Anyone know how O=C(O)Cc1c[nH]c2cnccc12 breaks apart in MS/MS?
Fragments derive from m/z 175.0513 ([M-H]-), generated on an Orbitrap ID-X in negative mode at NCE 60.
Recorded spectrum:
mzs = [50.003, 129.045, 131.061, 147.056, 173.035]
intensities = [4.1, 100.0, 5.9, 5.4, 6.2]
annotation = ["", "C8H5N2-", "C8H7N2-", "C8H7N2O-", ""]
